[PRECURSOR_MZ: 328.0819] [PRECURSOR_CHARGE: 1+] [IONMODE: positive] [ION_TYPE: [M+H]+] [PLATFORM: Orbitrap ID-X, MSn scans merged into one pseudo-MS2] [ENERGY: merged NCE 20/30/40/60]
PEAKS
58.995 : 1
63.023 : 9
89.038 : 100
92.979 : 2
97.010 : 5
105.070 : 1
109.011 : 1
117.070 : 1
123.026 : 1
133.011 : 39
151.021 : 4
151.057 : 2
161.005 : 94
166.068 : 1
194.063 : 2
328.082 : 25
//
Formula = C18H17NOS2
Fragments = 161.005 C9H5OS+; 151.021 C8H7OS+; 133.011 C8H5S+; 97.010 C5H5S+; 63.023 C5H3+
Smiles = c1cccc2cc(C(=O)N3CCC(c4ccsc4)CC3)sc12
